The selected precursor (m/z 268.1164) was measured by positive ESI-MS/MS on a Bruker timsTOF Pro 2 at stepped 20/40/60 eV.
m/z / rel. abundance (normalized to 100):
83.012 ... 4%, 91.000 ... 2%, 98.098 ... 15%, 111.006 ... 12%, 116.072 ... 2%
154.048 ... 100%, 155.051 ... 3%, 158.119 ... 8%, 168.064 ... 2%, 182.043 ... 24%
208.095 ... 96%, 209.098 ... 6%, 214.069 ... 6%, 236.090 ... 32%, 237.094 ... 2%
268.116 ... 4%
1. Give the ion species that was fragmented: [M+H]+
2. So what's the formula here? C11H16F3NO3
3. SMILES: COC(=O)C(C)N(C(=O)CC(F)(F)F)C1CCC1
